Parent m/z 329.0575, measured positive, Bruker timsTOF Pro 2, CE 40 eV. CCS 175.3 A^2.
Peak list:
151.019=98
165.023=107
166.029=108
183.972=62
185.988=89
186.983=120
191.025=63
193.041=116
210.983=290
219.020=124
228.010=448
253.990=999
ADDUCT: [M+H]+
FORMULA: C13H14Cl2N4O2
SMILES: N(CCCO)C(=O)Nc1ccn(-c2ccc(Cl)cc2Cl)n1
